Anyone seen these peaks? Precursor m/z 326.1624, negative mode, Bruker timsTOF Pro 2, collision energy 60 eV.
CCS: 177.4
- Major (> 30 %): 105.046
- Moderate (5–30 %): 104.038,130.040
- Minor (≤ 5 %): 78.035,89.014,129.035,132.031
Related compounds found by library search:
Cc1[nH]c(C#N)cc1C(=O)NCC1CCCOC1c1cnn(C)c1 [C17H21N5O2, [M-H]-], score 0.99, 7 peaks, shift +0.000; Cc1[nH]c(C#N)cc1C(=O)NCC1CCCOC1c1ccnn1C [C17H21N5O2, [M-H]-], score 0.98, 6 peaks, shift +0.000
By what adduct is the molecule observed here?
[M-H]-
What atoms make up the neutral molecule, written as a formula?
C17H21N5O2
Which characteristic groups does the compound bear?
amide, nitrile, imidazole
Identify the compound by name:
5-cyano-N-{[(2R,3S)-2-(1-ethyl-1H-imidazol-2-yl)oxolan-3-yl]methyl}-2-methyl-1H-pyrrole-3-carboxamide
Structural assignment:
CCn1ccnc1C1OCCC1CNC(=O)c1cc(C#N)[nH]c1C
